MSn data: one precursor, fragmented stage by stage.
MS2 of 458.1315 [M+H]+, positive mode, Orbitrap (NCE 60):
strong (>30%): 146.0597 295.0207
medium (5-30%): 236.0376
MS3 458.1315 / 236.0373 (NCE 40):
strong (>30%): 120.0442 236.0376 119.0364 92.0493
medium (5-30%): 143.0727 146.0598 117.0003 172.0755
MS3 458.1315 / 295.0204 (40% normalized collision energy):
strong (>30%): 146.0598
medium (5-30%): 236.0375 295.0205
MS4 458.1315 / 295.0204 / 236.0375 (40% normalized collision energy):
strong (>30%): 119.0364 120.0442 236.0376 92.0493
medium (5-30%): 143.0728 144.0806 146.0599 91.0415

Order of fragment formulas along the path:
C21H24N5O3S2+, minus C9H13N3 gives C12H11N2O3S2+, minus CHNS gives C11H10NO3S+
{"formula": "C21H23N5O3S2", "smiles": "O=C(c1ccc(NC2=NC3CS(=O)(=O)CC3S2)cc1)N1CCN(c2ccccn2)CC1"}
